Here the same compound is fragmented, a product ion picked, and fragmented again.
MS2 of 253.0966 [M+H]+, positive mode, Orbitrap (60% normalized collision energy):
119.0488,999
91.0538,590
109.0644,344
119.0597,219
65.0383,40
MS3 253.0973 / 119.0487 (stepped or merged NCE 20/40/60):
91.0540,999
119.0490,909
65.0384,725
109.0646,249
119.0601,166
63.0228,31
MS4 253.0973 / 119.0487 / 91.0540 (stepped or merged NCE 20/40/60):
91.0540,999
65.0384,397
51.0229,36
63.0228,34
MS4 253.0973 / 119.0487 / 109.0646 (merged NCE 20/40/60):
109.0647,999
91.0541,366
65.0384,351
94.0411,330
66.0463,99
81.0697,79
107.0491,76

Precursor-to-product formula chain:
C15H13N2O2+, minus C7H6N2O gives C8H7O+, minus CO gives C7H7+
Question: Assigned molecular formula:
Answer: C15H12N2O2
Question: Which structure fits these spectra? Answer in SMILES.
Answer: c1ccc2onc(NC(=O)c3ccc(C)cc3)c2c1
Question: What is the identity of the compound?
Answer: BAMB-4
